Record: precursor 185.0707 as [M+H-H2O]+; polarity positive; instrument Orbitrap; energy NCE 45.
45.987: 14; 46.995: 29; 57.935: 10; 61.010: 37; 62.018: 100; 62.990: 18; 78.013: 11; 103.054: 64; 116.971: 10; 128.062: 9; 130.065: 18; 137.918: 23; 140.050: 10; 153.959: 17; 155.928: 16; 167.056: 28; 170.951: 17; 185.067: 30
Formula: C11H10N2O2
Name: 4-methyl-3-phenyl-1H-pyrazole-5-carboxylic acid
Smiles: c1(-c2n[nH]c(C(=O)O)c2C)ccccc1
